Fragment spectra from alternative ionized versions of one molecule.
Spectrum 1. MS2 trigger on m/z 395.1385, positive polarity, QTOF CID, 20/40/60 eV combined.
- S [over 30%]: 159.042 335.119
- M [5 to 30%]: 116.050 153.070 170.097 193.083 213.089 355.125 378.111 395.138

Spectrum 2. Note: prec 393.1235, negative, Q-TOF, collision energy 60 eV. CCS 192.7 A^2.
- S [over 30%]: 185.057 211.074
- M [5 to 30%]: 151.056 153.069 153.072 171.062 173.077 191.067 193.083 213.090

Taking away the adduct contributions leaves 394.1312 from 395.1385 as [M+H]+; 394.1308 from 393.1235 as [M-H]-.
Empirical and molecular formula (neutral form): C20H18F4N2O2. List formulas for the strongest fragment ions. from the [M+H]+ precursor, 378.111 C20H16F4NO2+; 355.125 C20H17F2N2O2+; 335.119 C20H16FN2O2+; 213.089 C12H12F3+; 153.070 C12H9+. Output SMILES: NC(=O)c1cc(NC(=O)C2(c3cccc(C(F)(F)F)c3)CCCC2)ccc1F.
